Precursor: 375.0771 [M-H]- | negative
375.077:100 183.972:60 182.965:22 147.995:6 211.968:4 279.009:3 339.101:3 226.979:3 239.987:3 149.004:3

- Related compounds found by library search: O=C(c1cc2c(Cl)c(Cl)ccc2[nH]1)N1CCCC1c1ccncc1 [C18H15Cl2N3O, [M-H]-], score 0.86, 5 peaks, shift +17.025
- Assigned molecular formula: C18H18Cl2N4O
- MS2 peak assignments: 339.101 C18H16ClN4O-; 279.009 C13H9Cl2N2O-; 226.979 C9H5Cl2N2O-; 211.968 C9H4Cl2NO-; 183.972 C8H4Cl2N-; 182.965 C8H3Cl2N-; 147.995 C8H3ClN-
- Which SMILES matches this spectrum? Cc1nn(C)cc1C1CCCN1C(=O)c1[nH]c2ccc(Cl)cc2c1Cl
- Compound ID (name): 3,5-dichloro-2-[2-(1,3-dimethyl-1H-pyrazol-4-yl)pyrrolidine-1-carbonyl]-1H-indole
- Instrument: Bruker timsTOF Pro 2
- Which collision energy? 40 eV
- Collision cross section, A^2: 194.9
